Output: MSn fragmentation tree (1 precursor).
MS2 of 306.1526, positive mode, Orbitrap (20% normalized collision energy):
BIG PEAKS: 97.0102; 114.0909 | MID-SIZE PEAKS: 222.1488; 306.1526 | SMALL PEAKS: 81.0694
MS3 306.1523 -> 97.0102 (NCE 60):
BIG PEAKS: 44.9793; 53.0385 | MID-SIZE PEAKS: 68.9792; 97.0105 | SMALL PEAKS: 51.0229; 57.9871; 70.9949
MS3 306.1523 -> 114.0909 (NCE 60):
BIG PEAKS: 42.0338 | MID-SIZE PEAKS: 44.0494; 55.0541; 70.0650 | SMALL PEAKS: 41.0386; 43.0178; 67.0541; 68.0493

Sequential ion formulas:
C17H24NO2S+ -(C12H19NO2)-> C5H5S+
C17H24NO2S+ -(C11H12OS)-> C6H12NO+
Ion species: [M+H]+. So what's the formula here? C17H23NO2S. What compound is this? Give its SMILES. O=C(C1CC=CCC1)N(Cc1cccs1)C1CCOCC1.
